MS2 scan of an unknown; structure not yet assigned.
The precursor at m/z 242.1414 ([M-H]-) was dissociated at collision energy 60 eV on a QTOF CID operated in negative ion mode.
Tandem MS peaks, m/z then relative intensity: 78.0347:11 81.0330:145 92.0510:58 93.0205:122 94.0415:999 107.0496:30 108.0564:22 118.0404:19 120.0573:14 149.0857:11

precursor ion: C13H16N5-
fragments: 94.0415 C4H4N3-; 93.0205 C3HN4-; 92.0510 C6H6N-; 81.0330 C3H3N3-
formula: C13H17N5
groups: tertiary amine; pyridine; piperidine
smiles: c1cc(CN2CCCCC2c2nc[nH]n2)ccn1
